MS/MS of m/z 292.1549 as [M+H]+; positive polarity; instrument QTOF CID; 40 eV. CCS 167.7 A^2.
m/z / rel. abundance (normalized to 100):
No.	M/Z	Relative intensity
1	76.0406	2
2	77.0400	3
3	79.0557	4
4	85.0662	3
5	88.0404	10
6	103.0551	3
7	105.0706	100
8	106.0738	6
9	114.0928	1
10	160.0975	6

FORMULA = C16H21NO4
RDBE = 7
SMILES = Cc1cccc(CC(=O)N(CC(=O)O)C2CCOCC2)c1
